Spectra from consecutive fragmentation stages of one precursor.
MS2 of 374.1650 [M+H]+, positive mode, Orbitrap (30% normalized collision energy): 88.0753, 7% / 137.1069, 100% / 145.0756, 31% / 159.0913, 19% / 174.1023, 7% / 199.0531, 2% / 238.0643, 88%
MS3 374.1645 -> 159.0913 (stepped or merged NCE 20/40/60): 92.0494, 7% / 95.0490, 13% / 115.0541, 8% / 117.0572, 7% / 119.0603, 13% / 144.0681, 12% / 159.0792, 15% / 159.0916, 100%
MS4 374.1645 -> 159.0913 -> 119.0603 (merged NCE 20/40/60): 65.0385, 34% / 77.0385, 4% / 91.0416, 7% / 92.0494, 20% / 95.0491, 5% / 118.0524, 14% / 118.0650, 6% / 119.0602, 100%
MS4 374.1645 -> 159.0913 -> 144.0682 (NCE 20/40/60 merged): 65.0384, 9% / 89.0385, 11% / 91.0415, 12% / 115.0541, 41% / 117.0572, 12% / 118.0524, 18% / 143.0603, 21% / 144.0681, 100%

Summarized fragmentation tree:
C18H24N5O2S+ -(C8H13N3O2S)-> C10H11N2+ -(C3H4)-> C7H7N2+
C18H24N5O2S+ -(C8H13N3O2S)-> C10H11N2+ -(CH3)-> C9H8N2+
{"formula": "C18H23N5O2S", "smiles": "c1(S(=O)(=O)NCCc2nn(C)c3ccccc23)c2c(nn1C)CCCC2"}
